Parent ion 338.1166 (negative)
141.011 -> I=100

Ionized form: [M-H]-
Possible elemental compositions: C16H22FN3S2 (-0.1 ppm), C17H22ClNO4 (+0.4 ppm), C10H16F3N7O3 (-8.2 ppm), C13H26NO5PS (-9.0 ppm); 61 CHNOPSFCl formulas within 10 ppm
What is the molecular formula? C17H22ClNO4
Which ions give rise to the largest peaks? 141.011 C7H6ClO-
Groups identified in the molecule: ester, amide, methoxy, benzene ring, aryl chloride
Canonical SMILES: COC(=O)C1(NC(=O)COc2ccc(Cl)cc2C)CCCCC1
MS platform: Bruker timsTOF Pro 2
Collision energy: 40 eV
CCS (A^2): 179.2
